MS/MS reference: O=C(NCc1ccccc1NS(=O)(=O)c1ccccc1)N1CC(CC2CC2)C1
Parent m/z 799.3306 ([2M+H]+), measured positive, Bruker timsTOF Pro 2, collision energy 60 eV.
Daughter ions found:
High (over 30%) | 112.112 [C7H14N+] 182.097
Mid (5 to 30%) | 95.085 [C7H11+] 155.118 [C8H15N2O+] 246.059 [C13H12NO2S+] 259.168 400.169 [C21H26N3O3S+]
Low (up to 5%) | 121.076 [C7H9N2+] 138.092 [C8H12NO+] 167.118 [C9H15N2O+]
Collision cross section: 281.9
